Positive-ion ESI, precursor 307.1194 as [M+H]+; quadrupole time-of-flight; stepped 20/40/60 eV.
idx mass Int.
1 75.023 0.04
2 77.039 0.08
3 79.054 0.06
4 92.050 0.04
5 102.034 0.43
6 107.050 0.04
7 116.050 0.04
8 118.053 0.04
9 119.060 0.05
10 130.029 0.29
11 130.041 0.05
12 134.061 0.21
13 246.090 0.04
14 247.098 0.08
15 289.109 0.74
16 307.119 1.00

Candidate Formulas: C10H14N10S (-0.8 ppm), C17H14N4O2 (+1.5 ppm), C14H15FN4O3 (-2.3 ppm), C9H19ClN8S (-6.8 ppm), C12H22F4S2 (+7.2 ppm); 46 CHNOPSFCl formulas within 10 ppm
Formula: C17H14N4O2
Fragments: 289.109 C17H13N4O+; 247.098 C15H11N4+; 130.041 C7H4N3+; 130.029 C8H4NO+; 119.060 C7H7N2+; 102.034 C7H4N+; 79.054 C6H7+; 77.039 C6H5+
Smiles: o1c(C)ccc1-c1n[nH]c(NC(=O)c2cccc(C#N)c2)c1C
